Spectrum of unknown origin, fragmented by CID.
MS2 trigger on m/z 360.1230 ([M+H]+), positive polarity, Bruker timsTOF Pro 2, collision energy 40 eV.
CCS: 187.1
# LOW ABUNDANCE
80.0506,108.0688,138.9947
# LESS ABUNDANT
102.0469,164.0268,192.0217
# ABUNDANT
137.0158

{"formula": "C17H18ClN5O2", "name": "4-[(3S,4S)-1-{[2-(4-chlorophenyl)-1,3-oxazol-4-yl]methyl}-4-methoxypyrrolidin-3-yl]-1H-1,2,3-triazole", "smiles": "COC1CN(Cc2coc(-c3ccc(Cl)cc3)n2)CC1c1c[nH]nn1"}
